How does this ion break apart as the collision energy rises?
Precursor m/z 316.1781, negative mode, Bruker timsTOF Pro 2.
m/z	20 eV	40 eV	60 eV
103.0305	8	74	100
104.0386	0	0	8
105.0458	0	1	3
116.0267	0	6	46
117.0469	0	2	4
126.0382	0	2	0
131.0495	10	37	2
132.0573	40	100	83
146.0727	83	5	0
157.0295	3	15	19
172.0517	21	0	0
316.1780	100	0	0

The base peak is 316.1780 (C16H22N5O2-) when the collision energy is low and 103.0305 (C6H3N2-) when it is high.
1. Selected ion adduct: [M-H]-
2. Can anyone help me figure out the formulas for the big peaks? 172.0517 C9H6N3O-; 146.0727 C8H8N3-; 132.0573 C7H6N3-; 116.0267 C6H2N3-; 103.0305 C6H3N2-
3. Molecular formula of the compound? C16H23N5O2
4. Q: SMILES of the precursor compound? CC(C)C(NC(=O)CN(C)c1ccc(C#N)cn1)C(=O)N(C)C
